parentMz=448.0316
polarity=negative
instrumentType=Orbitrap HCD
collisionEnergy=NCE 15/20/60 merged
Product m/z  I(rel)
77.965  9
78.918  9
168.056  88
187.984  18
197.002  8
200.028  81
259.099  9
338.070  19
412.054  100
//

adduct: [M+Cl]-
neutral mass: 413.0616
candidate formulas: C18H15N5O3S2 (+1.4 ppm), C19H8FN9S (+3.5 ppm), C9H13ClF5N7O4 (-3.8 ppm), C23H9F6N (-4.2 ppm); 125 CHNOPSFCl formulas within 5 ppm
formula: C18H15N5O3S2
groups: amide, sulfonamide, thioether, benzene ring, pyridine
smiles: NS(=O)(=O)c1ccc(NC(=O)CSc2nnc3ccc4ccccc4n23)cc1
